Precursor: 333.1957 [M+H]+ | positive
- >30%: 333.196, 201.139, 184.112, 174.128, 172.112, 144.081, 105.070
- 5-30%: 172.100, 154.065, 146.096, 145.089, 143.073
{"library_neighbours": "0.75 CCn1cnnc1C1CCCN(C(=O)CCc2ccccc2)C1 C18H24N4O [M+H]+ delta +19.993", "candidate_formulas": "C14H28N4O3S (+0.6 ppm), C22H24N2O (-1.3 ppm), C9H23F3N8O2 (-3.6 ppm); 11 CHNOPSFCl formulas within 5 ppm", "formula": "C22H24N2O", "fragments": "201.139 C13H17N2+; 184.112 C13H14N+; 174.128 C12H16N+; 172.112 C12H14N+; 172.100 C11H12N2+; 144.081 C10H10N+; 143.073 C10H9N+; 105.070 C8H9+", "smiles": "CCn1cc2c3c(cccc31)CN(C(=O)Cc1ccccc1C)CC2", "name": "1-(1-ETHYL-1,3,4,6-TETRAHYDRO-5H-AZEPINO[5,4,3-CD]INDOL-5-YL)-2-(2-METHYLPHENYL)-1-ETHANONE", "instrument": "Orbitrap ID-X, MSn scans merged into one pseudo-MS2", "collision_energy": "stepped or merged NCE 20/30/40/60"}
